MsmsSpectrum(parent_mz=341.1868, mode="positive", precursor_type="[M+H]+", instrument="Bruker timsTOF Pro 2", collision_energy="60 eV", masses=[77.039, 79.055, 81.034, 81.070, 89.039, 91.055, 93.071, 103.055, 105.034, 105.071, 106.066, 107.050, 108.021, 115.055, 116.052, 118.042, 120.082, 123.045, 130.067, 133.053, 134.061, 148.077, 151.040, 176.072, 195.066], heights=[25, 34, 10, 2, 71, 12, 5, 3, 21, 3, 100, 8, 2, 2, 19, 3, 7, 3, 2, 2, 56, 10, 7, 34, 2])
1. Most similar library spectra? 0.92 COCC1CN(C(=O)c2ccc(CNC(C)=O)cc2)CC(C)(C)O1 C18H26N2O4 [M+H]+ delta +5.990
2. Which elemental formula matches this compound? C20H24N2O3
3. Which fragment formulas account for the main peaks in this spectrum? 176.072 C10H10NO2+, 134.061 C8H8NO+, 106.066 C7H8N+, 89.039 C7H5+, 79.055 C6H7+
4. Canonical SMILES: CC(=O)NCc1ccc(C(=O)N2CCC(C)CC2c2ccco2)cc1
5. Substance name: N-({4-[2-(furan-2-yl)-4-methylpiperidine-1-carbonyl]phenyl}methyl)acetamide
